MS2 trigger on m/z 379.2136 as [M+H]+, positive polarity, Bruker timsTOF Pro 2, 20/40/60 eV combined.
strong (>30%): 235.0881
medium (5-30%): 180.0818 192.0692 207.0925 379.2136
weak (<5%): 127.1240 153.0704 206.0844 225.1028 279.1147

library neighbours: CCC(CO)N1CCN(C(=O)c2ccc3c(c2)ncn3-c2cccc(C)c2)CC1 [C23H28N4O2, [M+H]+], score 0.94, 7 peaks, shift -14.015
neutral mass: 378.2056
candidate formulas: C22H26N4O2 (+2.0 ppm), C14H30N6O4S (+3.7 ppm), C15H31FN6S2 (+7.3 ppm); 52 CHNOPSFCl formulas within 10 ppm
formula: C22H26N4O2
fragments: 235.0881 C15H11N2O+; 207.0925 C14H11N2+; 192.0692 C13H8N2+
smiles: Cc1cccc(-n2cnc3cc(C(=O)N4CCN(CCO)C(C)C4)ccc32)c1
